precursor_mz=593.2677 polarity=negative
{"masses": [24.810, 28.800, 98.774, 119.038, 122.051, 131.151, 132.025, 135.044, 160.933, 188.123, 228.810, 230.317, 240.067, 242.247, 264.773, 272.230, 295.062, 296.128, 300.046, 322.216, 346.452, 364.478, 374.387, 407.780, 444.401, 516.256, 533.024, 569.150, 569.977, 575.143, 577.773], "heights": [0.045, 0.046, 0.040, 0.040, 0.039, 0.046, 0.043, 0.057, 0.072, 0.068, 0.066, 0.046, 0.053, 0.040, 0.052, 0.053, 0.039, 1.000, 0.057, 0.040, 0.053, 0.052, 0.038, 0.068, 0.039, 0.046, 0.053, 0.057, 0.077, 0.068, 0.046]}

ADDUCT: [2M-H]-
NEUTRAL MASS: 297.1376
FORMULA: C15H20FNO4
NAME: 2-[N-(2,2-dimethylpropyl)-1-(2-fluoro-4-methoxyphenyl)formamido]acetic acid
SMILES: c1(C(=O)N(CC(=O)O)CC(C)(C)C)ccc(OC)cc1F
INSTRUMENT: Bruker timsTOF Pro 2
COLLISION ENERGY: 20/40/60 eV combined
CCS: 285.9
